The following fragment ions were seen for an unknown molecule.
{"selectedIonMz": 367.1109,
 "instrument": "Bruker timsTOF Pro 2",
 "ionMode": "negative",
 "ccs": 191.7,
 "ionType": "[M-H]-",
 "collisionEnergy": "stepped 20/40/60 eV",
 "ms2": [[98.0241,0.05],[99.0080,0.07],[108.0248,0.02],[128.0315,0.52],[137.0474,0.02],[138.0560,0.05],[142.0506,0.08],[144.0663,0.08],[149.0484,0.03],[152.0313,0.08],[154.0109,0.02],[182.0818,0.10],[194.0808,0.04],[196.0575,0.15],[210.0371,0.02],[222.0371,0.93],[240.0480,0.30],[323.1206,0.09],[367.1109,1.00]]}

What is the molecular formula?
C17H18F2N2O5
What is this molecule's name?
2-{4-[1-(3,5-difluorophenyl)-5-oxopyrrolidine-3-carbonyl]morpholin-2-yl}acetic acid
What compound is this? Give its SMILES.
c1(F)cc(F)cc(N2CC(C(=O)N3CCOC(CC(=O)O)C3)CC2=O)c1
